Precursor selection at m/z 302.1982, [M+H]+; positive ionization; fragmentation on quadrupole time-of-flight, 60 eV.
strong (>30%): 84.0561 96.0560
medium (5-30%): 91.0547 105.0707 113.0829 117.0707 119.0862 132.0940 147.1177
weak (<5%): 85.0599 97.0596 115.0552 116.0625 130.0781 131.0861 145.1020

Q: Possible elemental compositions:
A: C8H25ClFN9 (+1.2 ppm), C16H23N5O (+2.2 ppm), C15H28ClN3O (-3.9 ppm); 10 CHNOPSFCl formulas within 10 ppm
Q: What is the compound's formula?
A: C16H23N5O
Q: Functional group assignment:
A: urea; benzene ring
Q: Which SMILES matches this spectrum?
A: Cc1cc(C)c(CCNC(=O)NCc2ncnn2C)c(C)c1
